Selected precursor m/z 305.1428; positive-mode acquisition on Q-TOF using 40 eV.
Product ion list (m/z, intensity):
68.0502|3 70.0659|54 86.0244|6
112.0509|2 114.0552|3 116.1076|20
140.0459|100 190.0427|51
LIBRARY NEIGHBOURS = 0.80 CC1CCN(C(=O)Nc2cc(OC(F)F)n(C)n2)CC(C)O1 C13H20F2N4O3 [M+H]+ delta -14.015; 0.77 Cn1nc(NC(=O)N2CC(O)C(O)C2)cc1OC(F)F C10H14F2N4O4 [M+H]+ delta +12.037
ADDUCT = [M+H]+
FORMULA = C12H18F2N4O3
DIAGNOSTIC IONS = 70.0659 = pyrrolinium (proline/pyrrolidine immonium)
GROUPS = urea, pyrrolidine, pyrazole
SMILES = O(CC)C1CCN(C(=O)Nc2cc(OC(F)F)n(C)n2)C1
